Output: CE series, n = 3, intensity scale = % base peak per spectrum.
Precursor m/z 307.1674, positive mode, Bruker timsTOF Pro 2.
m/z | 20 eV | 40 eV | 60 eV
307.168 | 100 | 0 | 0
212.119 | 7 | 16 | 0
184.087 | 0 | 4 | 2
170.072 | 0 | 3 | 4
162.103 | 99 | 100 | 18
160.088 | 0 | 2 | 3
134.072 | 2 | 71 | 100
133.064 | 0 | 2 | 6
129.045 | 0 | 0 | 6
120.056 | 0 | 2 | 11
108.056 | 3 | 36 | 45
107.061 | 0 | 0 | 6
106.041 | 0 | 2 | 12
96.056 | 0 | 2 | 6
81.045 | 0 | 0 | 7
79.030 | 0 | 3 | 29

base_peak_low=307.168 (C17H19N6+); base_peak_high=134.072 (C7H8N3+)
{"adduct": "[M+H]+", "formula": "C17H18N6", "smiles": "c1cnc(N2CCCC(Nc3cnc4ccccc4n3)C2)nc1"}
